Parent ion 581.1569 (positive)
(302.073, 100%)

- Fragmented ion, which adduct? [2M+Na]+
- If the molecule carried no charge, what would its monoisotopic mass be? 279.0831
- Proposed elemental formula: C10H12F3N3O3
- Instrument: Bruker timsTOF Pro 2
- Collision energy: stepped 20/40/60 eV
- Collision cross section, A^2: 232.2
